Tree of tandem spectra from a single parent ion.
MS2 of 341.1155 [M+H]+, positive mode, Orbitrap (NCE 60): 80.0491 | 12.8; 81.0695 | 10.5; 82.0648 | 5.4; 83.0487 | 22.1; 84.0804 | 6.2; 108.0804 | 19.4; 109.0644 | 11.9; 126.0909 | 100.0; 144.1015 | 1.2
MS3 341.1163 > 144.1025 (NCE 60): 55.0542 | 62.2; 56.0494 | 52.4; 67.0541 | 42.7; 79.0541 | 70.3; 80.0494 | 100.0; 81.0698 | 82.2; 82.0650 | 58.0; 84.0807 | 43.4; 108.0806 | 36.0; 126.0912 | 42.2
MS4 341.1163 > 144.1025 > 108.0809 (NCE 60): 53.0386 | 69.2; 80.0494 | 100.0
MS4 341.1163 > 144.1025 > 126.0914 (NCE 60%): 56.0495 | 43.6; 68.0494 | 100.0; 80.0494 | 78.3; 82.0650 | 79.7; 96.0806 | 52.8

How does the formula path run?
C15H21N2O5S+ -(C8H7NO3S)-> C7H14NO2+ -(H4O2)-> C7H10N+
C15H21N2O5S+ -(C8H7NO3S)-> C7H14NO2+ -(H2O)-> C7H12NO+
formula: C15H20N2O5S
smiles: O=S(C)(=O)c1ccc(NC(=O)N2CCCC(CC(=O)O)C2)cc1
